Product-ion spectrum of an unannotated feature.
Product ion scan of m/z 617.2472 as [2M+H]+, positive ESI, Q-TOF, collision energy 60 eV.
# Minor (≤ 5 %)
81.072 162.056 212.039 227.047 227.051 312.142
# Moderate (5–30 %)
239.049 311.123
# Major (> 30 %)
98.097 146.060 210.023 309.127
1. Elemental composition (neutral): C15H20N2O3S
2. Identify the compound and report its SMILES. CC1(C)CCN(S(=O)(=O)c2ccc3c(c2)C(=O)NCC3)C1
